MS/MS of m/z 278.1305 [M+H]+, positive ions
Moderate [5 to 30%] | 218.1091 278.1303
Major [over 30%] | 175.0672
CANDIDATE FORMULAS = C7H16FN9S (-0.4 ppm), C6H18ClF2N7O (+1.0 ppm), C14H16FN3O2 (+2.1 ppm), C11H17F2N3O3 (-2.1 ppm), C13H21ClFNO2 (-4.6 ppm); 17 CHNOPSFCl formulas within 10 ppm
FORMULA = C14H16FN3O2
FRAGMENTS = 218.1091 C12H13FN3+, 175.0672 C10H8FN2+
RDBE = 8
SMILES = CN(CCC(=O)O)Cc1ccn(-c2cccc(F)c2)n1
INSTRUMENT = Bruker timsTOF Pro 2
COLLISION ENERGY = 20 eV
CCS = 165.1
